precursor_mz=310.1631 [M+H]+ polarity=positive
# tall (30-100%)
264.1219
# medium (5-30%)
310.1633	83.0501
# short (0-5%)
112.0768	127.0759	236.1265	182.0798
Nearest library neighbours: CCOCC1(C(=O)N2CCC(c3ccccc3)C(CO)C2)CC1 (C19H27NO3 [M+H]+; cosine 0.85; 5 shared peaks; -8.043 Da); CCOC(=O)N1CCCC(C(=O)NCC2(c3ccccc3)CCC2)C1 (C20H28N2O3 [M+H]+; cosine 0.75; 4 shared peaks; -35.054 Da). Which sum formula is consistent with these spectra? C14H22F3NO3. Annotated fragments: 264.1219 C12H17F3NO2+, 236.1265 C11H17F3NO+, 127.0759 C7H11O2+, 112.0768 C6H10NO+, 83.0501 C5H7O+. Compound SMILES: CCOCC1(C(=O)N2CCCC(O)(C(F)(F)F)CC2)CC1. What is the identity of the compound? 1-[1-(ethoxymethyl)cyclopropanecarbonyl]-4-(trifluoromethyl)azepan-4-ol. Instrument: Bruker timsTOF Pro 2. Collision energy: stepped 20/40/60 eV. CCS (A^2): 164.1.
